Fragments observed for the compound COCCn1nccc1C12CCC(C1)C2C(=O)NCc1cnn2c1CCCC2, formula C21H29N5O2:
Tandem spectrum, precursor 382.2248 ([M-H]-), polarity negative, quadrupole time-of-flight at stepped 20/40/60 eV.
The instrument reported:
<pre>
1) 350.1982,1000
2) 382.2241,877
3) 173.1079,457
4) 216.1141,326
5) 147.0931,73
6) 133.0740,55
7) 93.0453,49
8) 133.0776,39
</pre>
Collision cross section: 193.9
